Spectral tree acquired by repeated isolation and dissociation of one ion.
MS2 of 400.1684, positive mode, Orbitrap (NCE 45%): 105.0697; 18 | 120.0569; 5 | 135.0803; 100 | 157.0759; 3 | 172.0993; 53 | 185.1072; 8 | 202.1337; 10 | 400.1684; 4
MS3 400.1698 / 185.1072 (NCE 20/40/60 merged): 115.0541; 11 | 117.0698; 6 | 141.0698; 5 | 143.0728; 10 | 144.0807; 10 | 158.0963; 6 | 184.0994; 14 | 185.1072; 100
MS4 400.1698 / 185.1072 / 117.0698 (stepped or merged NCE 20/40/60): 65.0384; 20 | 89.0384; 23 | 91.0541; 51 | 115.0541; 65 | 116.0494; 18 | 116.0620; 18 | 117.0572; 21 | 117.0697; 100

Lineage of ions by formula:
C21H26N3O3S+, minus C9H13NO3S gives C12H13N2+, minus C3H4N2 gives C9H9+
{"adduct": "[M+H]+", "formula": "C21H25N3O3S", "smiles": "COc1ccc(CCS(=O)(=O)NCCc2ccc(-c3ccnn3C)cc2)cc1", "name": "2-(4-methoxyphenyl)-N-{2-[4-(1-methyl-1H-pyrazol-5-yl)phenyl]ethyl}ethane-1-sulfonamide"}
